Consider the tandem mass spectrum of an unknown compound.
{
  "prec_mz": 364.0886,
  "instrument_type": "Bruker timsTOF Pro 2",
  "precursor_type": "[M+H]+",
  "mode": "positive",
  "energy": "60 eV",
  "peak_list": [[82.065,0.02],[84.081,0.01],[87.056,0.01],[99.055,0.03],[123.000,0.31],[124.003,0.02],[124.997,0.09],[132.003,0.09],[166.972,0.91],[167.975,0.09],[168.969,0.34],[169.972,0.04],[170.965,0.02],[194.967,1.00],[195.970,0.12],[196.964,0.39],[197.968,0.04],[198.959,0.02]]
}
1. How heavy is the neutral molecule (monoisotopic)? 363.0808
2. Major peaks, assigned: 194.967 C9H4ClOS+, 166.972 C8H4ClS+, 132.003 C8H4S+
3. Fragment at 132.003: C8H4S+
4. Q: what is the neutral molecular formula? C17H18ClN3O2S
5. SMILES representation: c1(Cl)cccc2sc(C(=O)N3CCCC(N4CCNC4=O)C3)cc12
